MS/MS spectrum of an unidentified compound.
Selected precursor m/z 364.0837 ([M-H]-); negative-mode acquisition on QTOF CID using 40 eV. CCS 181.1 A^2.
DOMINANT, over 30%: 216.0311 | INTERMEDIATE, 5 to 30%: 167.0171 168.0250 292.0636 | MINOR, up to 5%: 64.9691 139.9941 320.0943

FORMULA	C15H18F3NO4S
NAME	3-(4-{[3-(trifluoromethyl)piperidin-1-yl]sulfonyl}phenyl)propanoic acid
SMILES	C1C(C(F)(F)F)CCCN1S(=O)(=O)c1ccc(CCC(=O)O)cc1
